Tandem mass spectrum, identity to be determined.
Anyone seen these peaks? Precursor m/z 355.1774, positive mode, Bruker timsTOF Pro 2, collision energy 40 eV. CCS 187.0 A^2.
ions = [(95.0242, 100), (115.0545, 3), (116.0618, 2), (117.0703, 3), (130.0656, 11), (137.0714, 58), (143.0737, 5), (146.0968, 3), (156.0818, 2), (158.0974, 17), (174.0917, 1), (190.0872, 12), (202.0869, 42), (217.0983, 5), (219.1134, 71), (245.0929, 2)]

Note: [M+H]+ assumed; M = 355.1774 - 1.0073 = 354.1701 Da.
10 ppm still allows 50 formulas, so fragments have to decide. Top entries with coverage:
C16H23FN4O4 -0.6 ppm, 100%
C12H22N10OS +0.7 ppm, 99%
C19H22N4O3 +2.6 ppm, 99%
C12H19FN10O2 +7.0 ppm, 100%
Tied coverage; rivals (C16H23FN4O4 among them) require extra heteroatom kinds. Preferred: C19H22N4O3, +2.6 ppm, RDBE 11.
Assign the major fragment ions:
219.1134 C12H15N2O2+, loss of C7H8N2O
202.0869 C12H12NO2+, loss of C7H11N3O
158.0974 C11H12N+, loss of C8H11N3O3
137.0714 C7H9N2O+, loss of C12H14N2O2
95.0242 C4H3N2O+, loss of C15H20N2O2
Best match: CC(C)n1cc(C(=O)N2CCc3c(cccc3N3CCOC3=O)C2)cn1 [C19H22N4O3]
